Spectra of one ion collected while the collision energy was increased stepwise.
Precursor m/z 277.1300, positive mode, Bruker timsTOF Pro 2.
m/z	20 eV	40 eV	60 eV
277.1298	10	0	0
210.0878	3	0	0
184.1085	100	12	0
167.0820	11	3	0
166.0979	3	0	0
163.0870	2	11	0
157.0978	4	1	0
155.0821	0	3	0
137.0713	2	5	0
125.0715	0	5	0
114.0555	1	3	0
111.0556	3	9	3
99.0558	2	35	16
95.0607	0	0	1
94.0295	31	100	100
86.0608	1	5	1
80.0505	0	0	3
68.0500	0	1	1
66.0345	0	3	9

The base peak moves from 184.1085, C8H14N3O2+, at the lowest energy to 94.0295, C5H4NO+, at the highest.
Q: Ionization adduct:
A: [M+H]+
Q: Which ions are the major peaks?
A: 184.1085 C8H14N3O2+; 167.0820 C8H11N2O2+; 163.0870 C9H11N2O+; 99.0558 C4H7N2O+; 94.0295 C5H4NO+
Q: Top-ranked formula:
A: C13H16N4O3
Q: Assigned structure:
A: Cn1cc(OC2COCC2NC(=O)c2ccc[nH]2)cn1
